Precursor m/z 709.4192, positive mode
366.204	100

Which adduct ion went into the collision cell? [2M+Na]+. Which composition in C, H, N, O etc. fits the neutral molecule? C21H29NO3. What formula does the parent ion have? C42H58N2NaO6+. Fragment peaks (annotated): 366.204 C21H29NNaO3+. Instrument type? Bruker timsTOF Pro 2. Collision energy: stepped 20/40/60 eV. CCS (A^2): 276.1.
